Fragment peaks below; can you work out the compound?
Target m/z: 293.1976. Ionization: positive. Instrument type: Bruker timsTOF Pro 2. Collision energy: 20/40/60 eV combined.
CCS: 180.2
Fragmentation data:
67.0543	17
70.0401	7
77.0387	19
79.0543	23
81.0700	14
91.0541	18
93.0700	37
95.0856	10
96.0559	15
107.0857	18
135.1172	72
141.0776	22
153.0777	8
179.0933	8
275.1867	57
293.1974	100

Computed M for [M+H]+: 293.1976 - 1.0073 = 292.1903
Accurate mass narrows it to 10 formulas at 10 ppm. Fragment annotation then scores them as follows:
C8H24N10S -1.0 ppm, 41%
C15H24N4O2 +1.4 ppm, 100%
C8H21FN10O +6.6 ppm, 85%
C13H23F3N4 +9.7 ppm, 62%
Given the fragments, C15H24N4O2 is the most plausible formula (+1.4 ppm; RDBE 6).
Fragment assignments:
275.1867 C15H23N4O+, loss of water (H2O)
141.0776 C5H9N4O+, loss of C10H16O
135.1172 C10H15+, loss of C5H10N4O2
107.0857 C8H11+, loss of C7H14N4O2
93.0700 C7H9+, loss of C8H16N4O2
79.0543 C6H7+, loss of C9H18N4O2
77.0387 C6H5+, loss of C9H20N4O2
Assigned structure CC(C(=O)NCC1CCC2(CCCCC2)O1)n1cncn1; molecular formula C15H24N4O2.
